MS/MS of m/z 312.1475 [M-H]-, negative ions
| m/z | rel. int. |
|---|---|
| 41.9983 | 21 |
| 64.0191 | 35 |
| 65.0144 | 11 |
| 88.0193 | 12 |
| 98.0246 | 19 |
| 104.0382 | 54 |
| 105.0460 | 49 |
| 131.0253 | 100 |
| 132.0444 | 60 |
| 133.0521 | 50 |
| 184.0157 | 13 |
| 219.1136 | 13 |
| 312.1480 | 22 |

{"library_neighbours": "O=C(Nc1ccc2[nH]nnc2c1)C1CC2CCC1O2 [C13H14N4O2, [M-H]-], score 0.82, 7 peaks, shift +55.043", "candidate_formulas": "C10H25Cl2N7 (-0.2 ppm), C13H28FNO2S2 (+0.7 ppm), C16H19N5O2 (+2.9 ppm), C16H27NOS2 (+4.4 ppm), C13H23ClF3N3 (+4.8 ppm); 13 CHNOPSFCl formulas within 5 ppm", "formula": "C16H19N5O2", "fragments": "133.0521 C6H5N4-; 105.0460 C6H5N2-; 104.0382 C6H4N2-; 64.0191 C4H2N-; 41.9983 CNO-", "smiles": "O=C(Nc1ccc2n[nH]nc2c1)C1CC(=O)N(C2CCCC2)C1", "instrument": "Orbitrap ID-X", "collision_energy": "60% (normalized)"}
